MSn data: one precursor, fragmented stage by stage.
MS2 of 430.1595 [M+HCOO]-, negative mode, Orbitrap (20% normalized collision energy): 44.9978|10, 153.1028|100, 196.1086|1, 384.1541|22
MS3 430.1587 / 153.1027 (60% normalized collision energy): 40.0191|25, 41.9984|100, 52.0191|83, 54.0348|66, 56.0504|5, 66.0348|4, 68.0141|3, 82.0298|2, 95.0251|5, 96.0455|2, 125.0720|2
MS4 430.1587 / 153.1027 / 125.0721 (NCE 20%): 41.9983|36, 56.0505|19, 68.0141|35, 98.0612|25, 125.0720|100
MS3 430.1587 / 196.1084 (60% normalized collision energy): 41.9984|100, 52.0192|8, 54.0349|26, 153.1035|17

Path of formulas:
C19H23F3N3O5-, minus C11H10F3NO4 gives C8H13N2O-, minus C2H4 gives C6H9N2O-
C19H23F3N3O5-, minus C10H9F3O3 gives C9H14N3O2-
Formula	C18H22F3N3O3
Smiles	O=C(NC1CC1)C1CCCN1C(=O)NCCc1ccc(OC(F)(F)F)cc1
